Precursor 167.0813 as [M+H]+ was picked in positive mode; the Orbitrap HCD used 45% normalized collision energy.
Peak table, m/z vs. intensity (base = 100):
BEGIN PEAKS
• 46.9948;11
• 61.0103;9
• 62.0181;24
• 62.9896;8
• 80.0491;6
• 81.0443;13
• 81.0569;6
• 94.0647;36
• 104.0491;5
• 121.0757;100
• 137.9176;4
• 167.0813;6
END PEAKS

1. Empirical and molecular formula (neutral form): C8H10N2O2
2. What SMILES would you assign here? c12[nH]ncc1CC(C(=O)O)CC2
